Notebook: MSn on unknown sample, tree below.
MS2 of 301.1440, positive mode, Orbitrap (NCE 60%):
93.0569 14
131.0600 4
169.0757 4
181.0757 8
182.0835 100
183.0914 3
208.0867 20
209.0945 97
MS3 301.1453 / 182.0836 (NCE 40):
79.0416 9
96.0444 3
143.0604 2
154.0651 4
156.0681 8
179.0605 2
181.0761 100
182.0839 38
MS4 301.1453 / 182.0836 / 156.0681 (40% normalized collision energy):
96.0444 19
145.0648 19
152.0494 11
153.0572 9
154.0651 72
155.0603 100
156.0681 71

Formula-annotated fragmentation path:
C19H17N4+, minus C7H7N2 gives C12H10N2+, minus C2H2 gives C10H8N2+
Question: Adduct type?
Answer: [M+H]+
Question: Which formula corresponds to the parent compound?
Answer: C19H16N4
Question: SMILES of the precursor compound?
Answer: c1cncc(CNc2ccc(-c3cn4ccccc4n3)cc2)c1
Question: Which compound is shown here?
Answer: 4-{imidazo[1,2-a]pyridin-2-yl}-N-[(pyridin-3-yl)methyl]aniline
